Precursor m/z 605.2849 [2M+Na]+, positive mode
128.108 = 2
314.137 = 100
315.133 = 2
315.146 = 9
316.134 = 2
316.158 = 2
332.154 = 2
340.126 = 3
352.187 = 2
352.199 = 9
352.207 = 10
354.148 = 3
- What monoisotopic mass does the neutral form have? 291.1471
- Write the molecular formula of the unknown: C16H21NO4
- Top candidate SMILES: CCOCC1CCCN(C(=O)c2ccc(C(=O)O)cc2)C1
- Instrument: Bruker timsTOF Pro 2
- Collision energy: 20 eV
- CCS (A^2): 246.3
